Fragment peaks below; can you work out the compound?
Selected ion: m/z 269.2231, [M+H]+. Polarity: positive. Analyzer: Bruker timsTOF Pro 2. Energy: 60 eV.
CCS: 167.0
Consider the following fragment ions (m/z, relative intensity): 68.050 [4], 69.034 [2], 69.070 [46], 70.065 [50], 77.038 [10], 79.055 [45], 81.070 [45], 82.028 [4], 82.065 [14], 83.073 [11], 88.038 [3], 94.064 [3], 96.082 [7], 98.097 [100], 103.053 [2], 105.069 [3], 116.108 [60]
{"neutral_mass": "268.2151", "precursor_ion": "C15H29N2O2+", "formula": "C15H28N2O2", "rdbe": "3", "groups": "alcohol, urea, piperidine", "smiles": "CC1CCCC(NC(=O)N2CCCC(CO)C2)C1C", "name": "N-(2,3-dimethylcyclohexyl)-3-(hydroxymethyl)piperidine-1-carboxamide"}
